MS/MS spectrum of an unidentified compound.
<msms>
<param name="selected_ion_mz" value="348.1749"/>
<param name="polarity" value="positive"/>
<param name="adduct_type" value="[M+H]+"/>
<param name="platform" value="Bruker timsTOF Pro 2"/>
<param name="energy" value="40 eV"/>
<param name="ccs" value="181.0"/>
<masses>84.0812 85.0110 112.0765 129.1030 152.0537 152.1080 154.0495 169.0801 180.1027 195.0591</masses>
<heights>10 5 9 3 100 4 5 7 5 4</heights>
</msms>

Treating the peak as [M+H]+ leaves a neutral of 348.1749 - 1.0073 = 347.1676 Da.
formula_candidates=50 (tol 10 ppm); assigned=C18H25N3O2S; error=+2.5 ppm; rdbe=8
Fragments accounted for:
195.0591 C9H11N2OS+, loss of C9H15NO
180.1027 C10H14NO2+, loss of C8H12N2S
169.0801 C8H13N2S+, loss of C10H13NO2
152.1080 C9H14NO+, loss of C9H12N2OS
152.0537 C8H10NS+, loss of C10H16N2O2
112.0765 C6H10NO+, loss of C12H16N2OS
84.0812 C5H10N+, loss of C13H16N2O2S; tetrahydropyridinium (piperidine type)
Substructures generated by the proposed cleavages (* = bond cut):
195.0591 *C(=O)NC(C)c1csc(C2CC2)n1
180.1027 *C(=O)C1CCCN(C(=O)C2CC2)C1
169.0801 *NC(C)c1csc(C2CC2)n1
152.1080 *C1CCCN(C(=O)C2CC2)C1
Formula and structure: C18H25N3O2S; O=C(C1CC1)N1CCCC(C(=O)NC(C)c2csc(C3CC3)n2)C1
